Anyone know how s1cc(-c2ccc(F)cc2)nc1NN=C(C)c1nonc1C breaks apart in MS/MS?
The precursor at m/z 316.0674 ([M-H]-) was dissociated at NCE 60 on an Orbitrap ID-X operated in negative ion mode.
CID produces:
192.015 ... 100; 41.998 ... 61; 70.983 ... 31; 191.008 ... 24; 151.001 ... 15; 178.012 ... 6; 57.975 ... 4; 175.996 ... 3
